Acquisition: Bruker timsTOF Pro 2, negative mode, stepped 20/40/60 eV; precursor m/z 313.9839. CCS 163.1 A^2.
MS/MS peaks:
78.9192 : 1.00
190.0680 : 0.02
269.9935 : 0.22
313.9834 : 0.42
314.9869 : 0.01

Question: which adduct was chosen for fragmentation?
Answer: [M-H]-
Question: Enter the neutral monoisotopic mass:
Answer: 314.9906
Question: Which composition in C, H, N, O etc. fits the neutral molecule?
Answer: C12H11BrFNO3
Question: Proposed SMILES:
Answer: O=C(O)C1(C(=O)NCc2cc(F)ccc2Br)CC1
